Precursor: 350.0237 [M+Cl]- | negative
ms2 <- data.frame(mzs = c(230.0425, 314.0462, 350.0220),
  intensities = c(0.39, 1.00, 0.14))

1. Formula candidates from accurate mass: C14H12F3NO2S (+0.7 ppm), C9H10FN7O3S (-2.2 ppm), C9H16ClFN3O4P (-2.5 ppm), C10H11FN5O4P (+3.3 ppm); 32 CHNOPSFCl formulas within 5 ppm
2. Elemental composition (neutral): C14H12F3NO2S
3. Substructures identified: amide; alcohol; benzene ring; thiophene; trifluoromethyl
4. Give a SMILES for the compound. O=C(NCC(O)c1cccs1)c1cccc(C(F)(F)F)c1
5. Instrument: Orbitrap ID-X
6. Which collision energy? 20% (normalized)
